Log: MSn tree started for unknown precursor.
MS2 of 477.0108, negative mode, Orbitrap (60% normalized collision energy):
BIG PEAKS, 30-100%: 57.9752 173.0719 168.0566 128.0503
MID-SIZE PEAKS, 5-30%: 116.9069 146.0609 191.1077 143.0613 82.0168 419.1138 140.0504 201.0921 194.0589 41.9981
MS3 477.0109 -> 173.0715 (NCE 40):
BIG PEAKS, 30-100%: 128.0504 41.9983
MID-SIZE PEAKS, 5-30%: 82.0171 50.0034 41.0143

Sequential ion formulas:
C21H16Cl3N4OS- -(C11H7Cl3N2S)-> C10H9N2O-
Ion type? [M-H]-. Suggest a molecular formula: C21H17Cl3N4OS. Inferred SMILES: O=C(C=Cc1ccccc1)NC(NC(=S)Nc1cccc2cccnc12)C(Cl)(Cl)Cl. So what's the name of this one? salubrinal.
